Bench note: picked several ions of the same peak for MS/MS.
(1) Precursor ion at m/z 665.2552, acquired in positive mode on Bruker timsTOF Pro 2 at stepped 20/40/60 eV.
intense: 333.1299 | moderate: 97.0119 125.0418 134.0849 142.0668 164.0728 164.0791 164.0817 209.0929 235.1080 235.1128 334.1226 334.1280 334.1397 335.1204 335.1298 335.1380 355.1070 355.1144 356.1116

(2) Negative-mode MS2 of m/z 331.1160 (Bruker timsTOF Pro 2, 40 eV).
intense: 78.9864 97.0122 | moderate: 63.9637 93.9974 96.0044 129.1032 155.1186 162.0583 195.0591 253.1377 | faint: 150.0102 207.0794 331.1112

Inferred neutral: 332.1240 from 665.2552 as [2M+H]+, 332.1233 from 331.1160 as [M-H]-
FORMULA	C14H24N2O3S2
FRAGMENTS	from the [M-H]- precursor, 253.1377 C13H21N2OS-, 155.1186 C8H15N2O-, 97.0122 C5H5S-, 93.9974 CH4NO2S-, 78.9864 CH3O2S-
SMILES	CCC(C)C(NS(C)(=O)=O)C(=O)NC(C)Cc1cccs1
